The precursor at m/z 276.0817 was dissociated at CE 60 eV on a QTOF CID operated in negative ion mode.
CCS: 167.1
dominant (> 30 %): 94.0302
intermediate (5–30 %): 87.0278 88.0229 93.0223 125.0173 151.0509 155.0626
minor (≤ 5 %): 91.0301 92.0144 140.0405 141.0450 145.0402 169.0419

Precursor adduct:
[M-H]-
Exact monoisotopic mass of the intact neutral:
277.0885
Which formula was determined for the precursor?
C13H14N3O2S-
What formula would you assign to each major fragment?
125.0173 C5H5N2S-, 94.0302 C5H4NO-, 93.0223 C5H3NO-
m/z 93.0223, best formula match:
C5H3NO-
How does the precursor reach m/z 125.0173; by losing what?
C8H9NO2
Molecular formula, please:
C13H15N3O2S
Calculate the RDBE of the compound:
8
What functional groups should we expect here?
amide, pyridine, thiazole
In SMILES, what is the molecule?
c1(C(=O)N(C)Cc2csc(CC)n2)cccnc1O
